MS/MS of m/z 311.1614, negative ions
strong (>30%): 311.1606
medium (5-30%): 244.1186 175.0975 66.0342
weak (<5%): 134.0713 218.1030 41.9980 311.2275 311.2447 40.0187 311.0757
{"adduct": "[M-H]-", "neutral_mass": "312.1699", "candidate_formulas": "C18H29ClS (+2.6 ppm), C16H20N6O (-3.8 ppm), C9H25N6O4P (+3.8 ppm), C18H23F3O (-4.6 ppm), C8H22ClFN10 (-4.7 ppm); 16 CHNOPSFCl formulas within 5 ppm", "formula": "C16H20N6O", "fragments": "244.1186 C12H14N5O-; 175.0975 C9H11N4-; 66.0342 C4H4N-", "smiles": "Cc1nn(C)c(C)c1-c1cc(C(=O)NCCn2cccc2)[nH]n1", "instrument": "Orbitrap ID-X", "collision_energy": "NCE 20"}
